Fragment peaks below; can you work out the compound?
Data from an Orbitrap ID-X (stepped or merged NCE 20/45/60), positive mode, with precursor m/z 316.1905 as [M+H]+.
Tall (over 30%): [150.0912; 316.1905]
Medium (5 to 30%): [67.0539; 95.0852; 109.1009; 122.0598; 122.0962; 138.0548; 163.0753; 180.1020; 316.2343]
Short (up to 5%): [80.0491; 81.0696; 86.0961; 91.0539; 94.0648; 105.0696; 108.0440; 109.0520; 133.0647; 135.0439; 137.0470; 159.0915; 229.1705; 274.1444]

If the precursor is [M+H]+, then M = 316.1905 - 1.0073 = 315.1832 Da.
Mass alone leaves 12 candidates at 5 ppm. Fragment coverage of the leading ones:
C19H25NO3 -0.7 ppm, 96%
C14H26ClN5O +2.0 ppm, 93%
C13H26N5O2P +2.6 ppm, 97%
C12H22FN7O2 +4.2 ppm, 97%
C16H26FNO4 -4.3 ppm, 90%
Candidate C19H25NO3 preferred (-0.7 ppm, RDBE 8); candidates such as C13H26N5O2P achieve the same coverage only with more heteroatom kinds.
Fragment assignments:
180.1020 C10H14NO2+, loss of C9H12O
150.0912 C9H12NO+, loss of C10H14O2
138.0548 C7H8NO2+, loss of C12H18O
109.1009 C8H13+, loss of C11H13NO3
67.0539 C5H7+, loss of C14H19NO3
Parts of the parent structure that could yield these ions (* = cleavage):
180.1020 *Nc1cc2c(cc1CCC)OCO2
150.0912 *NC(=O)CC1CC2CCC1C2
138.0548 *Nc1cc2c(cc1*)OCO2
109.1009 *CC1CC2CCC1C2
Identified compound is 2-bicyclo[2.2.1]hept-2-yl-N-(6-propyl-1,3-benzodioxol-5-yl)acetamide; C19H25NO3; CCCc1cc2c(cc1NC(=O)CC1CC3CCC1C3)OCO2
